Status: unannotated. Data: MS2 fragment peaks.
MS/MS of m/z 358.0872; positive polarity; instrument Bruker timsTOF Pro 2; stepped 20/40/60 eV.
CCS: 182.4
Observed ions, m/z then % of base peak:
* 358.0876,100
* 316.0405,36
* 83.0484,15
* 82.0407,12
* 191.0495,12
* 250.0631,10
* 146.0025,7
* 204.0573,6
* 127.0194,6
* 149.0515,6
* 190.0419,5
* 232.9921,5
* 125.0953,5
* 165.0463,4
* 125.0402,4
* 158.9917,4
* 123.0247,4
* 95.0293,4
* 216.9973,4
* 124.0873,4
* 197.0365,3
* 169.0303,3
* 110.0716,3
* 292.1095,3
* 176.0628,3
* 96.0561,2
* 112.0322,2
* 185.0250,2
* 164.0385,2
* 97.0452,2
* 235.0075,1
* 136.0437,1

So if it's [M+H]+, the molecule itself is 358.0872 - 1.0073 = 357.0799 Da.
Accurate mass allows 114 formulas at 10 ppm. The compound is C14H16FN3O5S (+1.3 ppm, 8 rings plus double bonds).
Top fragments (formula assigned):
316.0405 C11H11FN3O5S+, loss of propene (C3H6)
232.9921 C8H6FO5S+, loss of C6H11N3
158.9917 C6H4FO2S+, loss of C8H13N3O3
125.0402 C7H6FO+, loss of C7H11N3O4S
123.0247 C7H4FO+, loss of C7H13N3O4S
Compound: c1cc(S(=O)(=O)Nc2ccn(C(C)C)n2)cc(F)c1OCC(=O)O; Formula: C14H16FN3O5S
Isomers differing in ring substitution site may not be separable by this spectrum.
